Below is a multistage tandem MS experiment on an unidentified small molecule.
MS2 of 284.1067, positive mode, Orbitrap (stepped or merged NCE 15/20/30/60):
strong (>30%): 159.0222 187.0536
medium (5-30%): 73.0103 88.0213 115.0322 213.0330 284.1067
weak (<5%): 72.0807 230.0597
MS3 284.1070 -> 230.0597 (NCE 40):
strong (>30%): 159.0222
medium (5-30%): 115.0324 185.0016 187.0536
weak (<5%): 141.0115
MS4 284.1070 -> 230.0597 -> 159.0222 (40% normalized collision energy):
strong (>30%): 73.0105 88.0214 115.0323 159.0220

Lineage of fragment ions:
C12H18N3O3S+ -(C4H6)-> C8H12N3O3S+ -(C3H5NO)-> C5H7N2O2S+
How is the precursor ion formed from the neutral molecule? [M+H]+. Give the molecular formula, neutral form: C12H17N3O3S. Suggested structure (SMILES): CCOC(=O)c1sc(NC(=O)NCC2CC2)nc1C.
